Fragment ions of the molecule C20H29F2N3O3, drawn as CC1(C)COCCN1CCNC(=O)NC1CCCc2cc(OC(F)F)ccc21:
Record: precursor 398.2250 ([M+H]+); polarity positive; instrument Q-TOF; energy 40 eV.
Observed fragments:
87.056  229; 113.072  68; 142.123  81; 147.082  37; 159.150  71; 185.129  101; 197.078  1000; 398.227  31
CCS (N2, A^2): 193.9
